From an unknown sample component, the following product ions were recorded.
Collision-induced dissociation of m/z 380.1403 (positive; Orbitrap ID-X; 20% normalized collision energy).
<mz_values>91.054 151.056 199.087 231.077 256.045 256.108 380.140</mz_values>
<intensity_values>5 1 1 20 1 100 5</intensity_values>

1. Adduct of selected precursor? [M+H]+
2. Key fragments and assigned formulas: 256.108 C14H14N3O2+, 91.054 C7H7+
3. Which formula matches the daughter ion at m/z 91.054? C7H7+
4. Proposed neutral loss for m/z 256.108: C7H5FO
5. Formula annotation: C21H18FN3O3
6. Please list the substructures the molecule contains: amide, benzene ring, aryl fluoride
7. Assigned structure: O=C(c1cnc(OCc2ccccc2)cn1)N1CCOc2cccc(F)c2C1
